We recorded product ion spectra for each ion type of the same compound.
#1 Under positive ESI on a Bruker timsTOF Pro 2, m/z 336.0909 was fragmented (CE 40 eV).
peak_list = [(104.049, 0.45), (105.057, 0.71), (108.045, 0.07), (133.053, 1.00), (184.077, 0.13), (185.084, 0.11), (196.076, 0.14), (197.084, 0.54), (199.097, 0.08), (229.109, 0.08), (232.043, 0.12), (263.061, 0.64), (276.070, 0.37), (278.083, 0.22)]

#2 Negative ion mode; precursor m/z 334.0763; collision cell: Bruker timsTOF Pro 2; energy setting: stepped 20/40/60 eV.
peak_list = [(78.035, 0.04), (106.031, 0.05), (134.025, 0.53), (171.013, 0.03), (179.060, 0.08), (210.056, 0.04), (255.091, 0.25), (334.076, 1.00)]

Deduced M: 335.0836 from 336.0909 as [M+H]+, 335.0836 from 334.0763 as [M-H]-.
{"formula": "C16H17NO5S", "fragments": "from the [M+H]+ precursor, 276.070 C14H14NO3S+; 263.061 C13H13NO3S+; 133.053 C8H7NO+; 105.057 C7H7N+; 104.049 C7H6N+", "smiles": "COCC(=O)Nc1ccc(Oc2ccc(S(C)(=O)=O)cc2)cc1"}
